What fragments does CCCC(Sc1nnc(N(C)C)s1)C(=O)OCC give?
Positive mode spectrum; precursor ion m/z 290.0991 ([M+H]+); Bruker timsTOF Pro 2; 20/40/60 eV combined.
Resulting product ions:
244.058[100], 290.100[70], 216.063[61], 140.119[40], 162.016[27], 168.114[21], 88.022[21], 71.061[16]
